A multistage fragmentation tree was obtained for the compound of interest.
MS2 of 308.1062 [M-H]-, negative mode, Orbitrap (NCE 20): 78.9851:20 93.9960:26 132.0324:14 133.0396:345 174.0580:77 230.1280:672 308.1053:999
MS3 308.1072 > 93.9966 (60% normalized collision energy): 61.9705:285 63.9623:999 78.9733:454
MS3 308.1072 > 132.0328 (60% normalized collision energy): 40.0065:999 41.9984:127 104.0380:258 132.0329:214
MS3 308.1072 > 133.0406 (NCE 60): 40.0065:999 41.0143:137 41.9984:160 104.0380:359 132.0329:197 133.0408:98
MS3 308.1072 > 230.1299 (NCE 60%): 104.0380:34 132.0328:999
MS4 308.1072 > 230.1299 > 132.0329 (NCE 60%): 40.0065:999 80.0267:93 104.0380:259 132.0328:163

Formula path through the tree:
C14H18N3O3S- -(C13H14N2O)-> CH4NO2S-
C14H18N3O3S- -(C7H14NO2S)-> C7H4N2O-
C14H18N3O3S- -(C7H13NO2S)-> C7H5N2O-
C14H18N3O3S- -(CH2O2S)-> C13H16N3O- -(C6H12N)-> C7H4N2O-
- Molecular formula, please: C14H19N3O3S
- Proposed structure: CS(=O)(=O)N1CCC(CNc2nc3ccccc3o2)CC1
